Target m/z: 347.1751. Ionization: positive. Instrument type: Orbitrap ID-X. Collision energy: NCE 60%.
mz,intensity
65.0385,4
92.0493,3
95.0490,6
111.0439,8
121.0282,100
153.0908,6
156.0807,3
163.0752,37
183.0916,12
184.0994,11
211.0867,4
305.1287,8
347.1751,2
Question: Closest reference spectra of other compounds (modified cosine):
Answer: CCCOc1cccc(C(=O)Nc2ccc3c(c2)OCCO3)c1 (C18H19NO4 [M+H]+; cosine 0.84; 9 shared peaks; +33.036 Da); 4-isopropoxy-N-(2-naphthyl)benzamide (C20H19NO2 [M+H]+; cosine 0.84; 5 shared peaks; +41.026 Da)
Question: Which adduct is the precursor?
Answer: [M+H]+
Question: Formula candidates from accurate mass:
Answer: C22H22N2O2 (-0.9 ppm), C14H26N4O4S (+1.0 ppm), C17H25F3N2S (-3.6 ppm); 25 CHNOPSFCl formulas within 5 ppm
Question: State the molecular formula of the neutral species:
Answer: C22H22N2O2
Question: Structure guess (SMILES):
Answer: CCCOc1cccc(C(=O)Nc2ccc(Cc3ccncc3)cc2)c1
